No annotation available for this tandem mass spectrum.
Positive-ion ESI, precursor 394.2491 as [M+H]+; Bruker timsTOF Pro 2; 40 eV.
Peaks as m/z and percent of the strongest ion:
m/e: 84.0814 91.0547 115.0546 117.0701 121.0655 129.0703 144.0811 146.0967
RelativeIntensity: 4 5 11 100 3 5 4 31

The [M+H]+ assignment implies a neutral mass of 394.2491 - 1.0073 = 393.2418 Da.
The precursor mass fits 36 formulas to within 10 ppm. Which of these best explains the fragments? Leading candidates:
C24H31N3O2 +0.5 ppm, 100%
C21H32FN3O3 -2.4 ppm, 100%
C19H32ClN7 +2.7 ppm, 100%
C22H36NO3P -3.7 ppm, 100%
Fragment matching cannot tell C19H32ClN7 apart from C24H31N3O2; the correct formula is C24H31N3O2 (+0.5 ppm, RDBE 11).
Fragment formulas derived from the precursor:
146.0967 C10H12N+, loss of C14H20N2O2
144.0811 C10H10N+, loss of C14H22N2O2
129.0703 C10H9+, loss of C14H23N3O2
117.0701 C9H9+, loss of C15H23N3O2
115.0546 C9H7+, loss of C15H25N3O2
91.0547 C7H7+, loss of C17H25N3O2; benzyl/tropylium
84.0814 C5H10N+, loss of C19H22N2O2; tetrahydropyridinium (piperidine type)
Fragment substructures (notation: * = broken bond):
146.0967 *Cc1cccc2c1CCNC2
144.0811 *Cc1cccc2c1CCNC2
91.0547 *Cc1ccccc1*
84.0814 *C1CCN(*)CC1
Taken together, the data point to COc1ccccc1CC(=O)N1CCC(NCc2cccc3c2CCNC3)CC1 (C24H31N3O2).
